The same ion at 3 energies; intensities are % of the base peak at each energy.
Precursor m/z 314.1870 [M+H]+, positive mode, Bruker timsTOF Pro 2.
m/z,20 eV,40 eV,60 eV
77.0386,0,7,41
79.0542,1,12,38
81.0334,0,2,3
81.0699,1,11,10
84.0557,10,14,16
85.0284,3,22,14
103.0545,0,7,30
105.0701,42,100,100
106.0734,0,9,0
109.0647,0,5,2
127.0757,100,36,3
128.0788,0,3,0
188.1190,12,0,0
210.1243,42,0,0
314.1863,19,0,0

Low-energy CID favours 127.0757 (C7H11O2+), whereas high-energy CID favours 105.0701 (C8H9+).
Annotate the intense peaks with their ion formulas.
210.1243 C10H16N3O2+, 188.1190 C11H14N3+, 127.0757 C7H11O2+, 105.0701 C8H9+, 103.0545 C8H7+, 85.0284 C4H5O2+, 84.0557 C3H6N3+, 81.0699 C6H9+
Which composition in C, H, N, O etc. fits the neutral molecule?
C18H23N3O2
Propose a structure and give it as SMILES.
CC(c1ccccc1)n1ccc(NC(=O)CCC2CCCO2)n1
